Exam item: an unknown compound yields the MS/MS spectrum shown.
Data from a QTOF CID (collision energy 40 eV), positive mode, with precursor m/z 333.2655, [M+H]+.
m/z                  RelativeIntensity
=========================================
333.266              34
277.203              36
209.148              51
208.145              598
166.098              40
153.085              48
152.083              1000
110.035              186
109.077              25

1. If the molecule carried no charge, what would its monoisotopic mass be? 332.2576
2. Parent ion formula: C19H33N4O+
3. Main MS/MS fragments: 277.203 C15H25N4O+, 208.145 C11H18N3O+, 166.098 C8H12N3O+, 152.083 C7H10N3O+
4. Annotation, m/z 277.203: C15H25N4O+
5. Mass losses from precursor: C4H8 (butene) to 277.203
6. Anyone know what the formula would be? C19H32N4O
7. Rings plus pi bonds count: 6
8. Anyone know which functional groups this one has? urea; pyrazole
9. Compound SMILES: CC(C)Cn1ncc(NC(=O)NCC2CCCC23CC3)c1C(C)C
